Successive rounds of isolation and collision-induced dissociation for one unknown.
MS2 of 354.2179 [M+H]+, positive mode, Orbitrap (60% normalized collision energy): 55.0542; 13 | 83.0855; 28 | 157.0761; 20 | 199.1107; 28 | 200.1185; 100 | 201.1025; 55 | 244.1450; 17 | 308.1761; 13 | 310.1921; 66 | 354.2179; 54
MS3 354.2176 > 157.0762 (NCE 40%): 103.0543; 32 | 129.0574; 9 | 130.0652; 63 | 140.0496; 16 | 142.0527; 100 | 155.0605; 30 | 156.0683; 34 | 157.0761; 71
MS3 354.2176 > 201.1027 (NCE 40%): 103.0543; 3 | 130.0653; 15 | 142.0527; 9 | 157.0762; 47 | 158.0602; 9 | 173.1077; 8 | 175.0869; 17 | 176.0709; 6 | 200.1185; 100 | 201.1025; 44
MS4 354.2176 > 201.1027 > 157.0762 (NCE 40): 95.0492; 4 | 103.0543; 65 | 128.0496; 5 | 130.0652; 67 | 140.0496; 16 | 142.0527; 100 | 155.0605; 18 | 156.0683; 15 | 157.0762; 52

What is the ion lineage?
C21H28N3O2+ -(C11H19NO2)-> C10H9N2+
C21H28N3O2+ -(C9H15NO)-> C12H13N2O+ -(C2H4O)-> C10H9N2+
- Empirical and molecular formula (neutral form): C21H27N3O2
- Suggested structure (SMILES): Cc1cc(N2CCOCC2)nc2ccc(NC(=O)C3CCCCC3)cc12
